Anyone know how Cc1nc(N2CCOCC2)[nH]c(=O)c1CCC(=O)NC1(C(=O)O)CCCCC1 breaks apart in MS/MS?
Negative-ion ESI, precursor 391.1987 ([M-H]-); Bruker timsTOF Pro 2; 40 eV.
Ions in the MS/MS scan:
• 142.087 [100]
• 179.046 [3]
• 206.093 [5]
• 230.093 [2]
• 233.081 [5]
• 248.104 [33]
• 329.199 [3]
• 347.207 [3]
Collision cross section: 197.0
